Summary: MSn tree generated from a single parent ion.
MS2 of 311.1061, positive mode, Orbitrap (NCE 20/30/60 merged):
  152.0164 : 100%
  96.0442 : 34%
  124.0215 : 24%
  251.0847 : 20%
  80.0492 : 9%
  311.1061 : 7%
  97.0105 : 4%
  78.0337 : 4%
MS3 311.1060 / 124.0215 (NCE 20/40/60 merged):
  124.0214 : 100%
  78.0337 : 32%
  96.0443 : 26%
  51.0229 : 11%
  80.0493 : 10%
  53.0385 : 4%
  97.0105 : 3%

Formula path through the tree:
C14H19N2O4S+, minus C8H13NO4 gives C6H6NS+
Which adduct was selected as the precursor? [M+H]+
Composition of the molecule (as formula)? C14H18N2O4S
Molecular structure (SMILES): C(=O)(OC)C1CC(OC)CN1C(=O)c1cccnc1SC
